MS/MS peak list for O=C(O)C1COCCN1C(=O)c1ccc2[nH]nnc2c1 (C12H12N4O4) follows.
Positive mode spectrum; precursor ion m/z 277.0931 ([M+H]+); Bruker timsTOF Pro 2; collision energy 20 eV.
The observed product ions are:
m/z	Rel. Int.	Ion
86.060	7	C4H8NO+
118.029	9
146.035	100	C7H4N3O+
277.093	51	C12H13N4O4+
Collision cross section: 167.4
